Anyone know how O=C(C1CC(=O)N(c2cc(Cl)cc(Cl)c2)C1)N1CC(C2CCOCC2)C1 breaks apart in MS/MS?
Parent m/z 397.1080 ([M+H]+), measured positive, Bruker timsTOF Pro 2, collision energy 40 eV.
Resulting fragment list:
strong (>30%): 173.988 [C7H6Cl2N+]
medium (5-30%): 79.054 [C6H7+] 95.086 [C7H11+] 100.040 [C4H6NO2+] 107.086 [C8H11+] 112.040 [C5H6NO2+] 125.096 [C8H13O+] 142.123 [C8H16NO+] 196.133 [C11H18NO2+] 224.129 [C12H18NO3+] 227.998 [C10H8Cl2NO+]
weak (<5%): 67.054 [C5H7+] 81.069 [C6H9+] 84.045 [C4H6NO+] 91.055 [C7H7+] 96.044 [C5H6NO+] 105.070 [C8H9+] 176.106 [C11H14NO+]
Collision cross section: 203.7
